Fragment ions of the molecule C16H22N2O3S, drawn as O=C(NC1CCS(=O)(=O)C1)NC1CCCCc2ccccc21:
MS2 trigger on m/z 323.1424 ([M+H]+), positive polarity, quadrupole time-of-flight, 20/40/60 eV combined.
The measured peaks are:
91.0545: 11.2 <C7H7+>, 105.0703: 7.8 <C8H9+>, 115.0543: 5.4 <C9H7+>, 116.0620: 4.1 <C9H8+>, 117.0702: 20.4 <C9H9+>, 128.0626: 2.1 <C10H8+>, 129.0697: 3.0 <C10H9+>, 130.0781: 8.6 <C10H10+>, 136.0429: 25.4 <C4H10NO2S+>, 143.0862: 3.5 <C11H11+>, 145.1016: 100.0 <C11H13+>
Ion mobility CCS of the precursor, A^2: 173.8
